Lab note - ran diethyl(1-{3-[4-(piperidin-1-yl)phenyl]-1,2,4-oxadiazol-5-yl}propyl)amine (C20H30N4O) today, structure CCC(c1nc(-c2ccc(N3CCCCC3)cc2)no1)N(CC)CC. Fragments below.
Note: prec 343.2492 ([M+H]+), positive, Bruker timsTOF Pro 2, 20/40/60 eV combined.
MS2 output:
#m/z, rel_int (%), ion
86.097, 8, C5H12N+
114.128, 100, C7H16N+
119.061, 2, C7H7N2+
131.061, 33, 
174.066, 3, C9H8N3O+
187.124, 33, 
230.129, 7, C13H16N3O+
343.249, 35, C20H31N4O+
CCS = 200.0
